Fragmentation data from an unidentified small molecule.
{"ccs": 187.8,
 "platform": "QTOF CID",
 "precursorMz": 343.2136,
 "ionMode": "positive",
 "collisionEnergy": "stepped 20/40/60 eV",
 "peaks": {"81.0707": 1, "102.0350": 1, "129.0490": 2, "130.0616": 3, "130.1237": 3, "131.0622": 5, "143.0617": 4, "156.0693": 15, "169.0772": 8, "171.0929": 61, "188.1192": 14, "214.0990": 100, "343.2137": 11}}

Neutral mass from [M+H]+: 343.2136 - 1.0073 = 342.2063 Da.
A 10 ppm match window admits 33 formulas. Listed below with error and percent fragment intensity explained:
C10H28FN8O2P +1.9 ppm, 93%
C19H26N4O2 +2.2 ppm, 99%
C9H24F2N10O2 +3.4 ppm, 91%
We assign C19H26N4O2, which fits the MS/MS peaks best (+2.2 ppm; RDBE = 9).
Consistent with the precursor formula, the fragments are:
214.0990 C12H12N3O+, loss of C7H15NO
188.1192 C11H14N3+, loss of C8H13NO2
171.0929 C11H11N2+, loss of C8H16N2O2
169.0772 C11H9N2+, loss of C8H18N2O2
156.0693 C10H8N2+, loss of C9H19N2O2
Bond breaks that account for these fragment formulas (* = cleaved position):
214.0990 *C(=O)NCc1nc2ccccc2n1C1CC1
188.1192 *NCc1nc2ccccc2n1C1CC1
171.0929 *Cc1nc2ccccc2n1C1CC1
169.0772 *Cc1nc2ccccc2n1C1CC1
Conclusion: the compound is COCC1(CNC(=O)NCc2nc3ccccc3n2C2CC2)CCC1, formula C19H26N4O2.
